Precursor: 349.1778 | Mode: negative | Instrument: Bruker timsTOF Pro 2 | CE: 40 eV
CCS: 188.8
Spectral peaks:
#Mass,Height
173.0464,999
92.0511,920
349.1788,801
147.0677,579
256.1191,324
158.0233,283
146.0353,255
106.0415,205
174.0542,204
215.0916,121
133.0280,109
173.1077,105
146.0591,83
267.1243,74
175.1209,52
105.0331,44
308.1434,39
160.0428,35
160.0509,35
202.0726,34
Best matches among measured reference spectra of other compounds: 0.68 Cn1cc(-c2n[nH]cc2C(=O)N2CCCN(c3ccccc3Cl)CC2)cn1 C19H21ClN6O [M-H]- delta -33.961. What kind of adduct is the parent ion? [M-H]-. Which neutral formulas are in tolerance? C19H22N6O (-1.2 ppm), C24H24F2 (+1.3 ppm), C21H25F3O (-1.9 ppm), C17H27N4O2P (-6.0 ppm), C18H29ClF2O2 (+7.6 ppm); 42 CHNOPSFCl formulas within 10 ppm. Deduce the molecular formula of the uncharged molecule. C19H22N6O. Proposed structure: Cn1cc(-c2n[nH]cc2C(=O)N2CCCC(Nc3ccccc3)C2)cn1.
